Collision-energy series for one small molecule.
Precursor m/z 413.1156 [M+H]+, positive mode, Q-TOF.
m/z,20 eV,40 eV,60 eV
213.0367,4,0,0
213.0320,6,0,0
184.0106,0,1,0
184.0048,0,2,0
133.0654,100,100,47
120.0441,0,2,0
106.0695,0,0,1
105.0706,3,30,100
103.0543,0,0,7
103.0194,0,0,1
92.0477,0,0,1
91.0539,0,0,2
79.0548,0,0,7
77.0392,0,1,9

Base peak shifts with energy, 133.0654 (C9H9O+) first, then 105.0706 (C8H9+) at the top of the ramp.
Which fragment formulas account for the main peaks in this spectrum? 133.0654 C9H9O+, 105.0706 C8H9+. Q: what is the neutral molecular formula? C21H20N2O5S. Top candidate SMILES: O=C(NC1CCOc2ccccc21)c1cccc(S(=O)(=O)NCc2ccco2)c1.
